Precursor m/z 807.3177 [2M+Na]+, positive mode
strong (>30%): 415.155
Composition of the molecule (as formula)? C22H21FN4O2
double_bond_equivalents: 14
Which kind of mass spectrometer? Bruker timsTOF Pro 2
Collision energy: 40 eV
CCS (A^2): 282.0
